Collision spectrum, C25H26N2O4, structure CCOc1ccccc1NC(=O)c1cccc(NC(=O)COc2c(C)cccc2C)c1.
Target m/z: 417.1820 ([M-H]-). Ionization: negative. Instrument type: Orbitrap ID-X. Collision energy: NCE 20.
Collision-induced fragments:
121.0657=0.08 [C8H9O-] 256.0979=0.10 265.0981=0.02 [C16H13N2O2-] 295.1085=0.07 [C17H15N2O3-] 296.0919=0.03 [C17H14NO4-] 359.1765=1.00 [C23H23N2O2-] 417.1823=0.76 [C25H25N2O4-]
